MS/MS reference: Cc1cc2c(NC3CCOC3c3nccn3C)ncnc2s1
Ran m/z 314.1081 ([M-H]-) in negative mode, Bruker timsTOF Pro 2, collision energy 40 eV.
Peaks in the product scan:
164.029[100] [C7H6N3S-] | 81.046[13] [C4H5N2-] | 177.049[9] [C9H9N2S-] | 202.043[6] [C10H8N3S-] | 110.006[5] | 314.105[3] [C15H16N5OS-] | 136.011[3] [C6H4N2S-] | 143.061[2] | 65.015[2] [C3HN2-]
Ion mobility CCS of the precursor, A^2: 176.1
